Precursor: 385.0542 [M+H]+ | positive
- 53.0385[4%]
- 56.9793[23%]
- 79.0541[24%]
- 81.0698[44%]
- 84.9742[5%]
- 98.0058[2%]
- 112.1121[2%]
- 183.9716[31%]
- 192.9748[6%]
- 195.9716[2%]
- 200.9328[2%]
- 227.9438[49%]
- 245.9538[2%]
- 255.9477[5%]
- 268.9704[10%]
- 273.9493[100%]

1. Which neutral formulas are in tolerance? C12H15ClF2N4O4S (-0.4 ppm), C17H18Cl2N2O2S (+0.8 ppm), C13H5FN10O4 (-2.6 ppm), C9H16ClF3N4O5S (-3.3 ppm), C12H17F5O4S2 (-5.0 ppm); 111 CHNOPSFCl formulas within 5 ppm
2. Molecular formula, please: C17H18Cl2N2O2S
3. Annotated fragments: 227.9438 C9H4Cl2NS+; 81.0698 C6H9+; 79.0541 C6H7+
4. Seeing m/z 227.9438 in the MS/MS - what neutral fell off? C8H15NO2
5. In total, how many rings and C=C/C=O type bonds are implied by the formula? 9
6. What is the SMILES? CN(CC1(O)CCCC1)C(=O)c1csc(-c2ccc(Cl)cc2Cl)n1
7. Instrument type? Orbitrap ID-X
8. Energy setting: NCE 60%
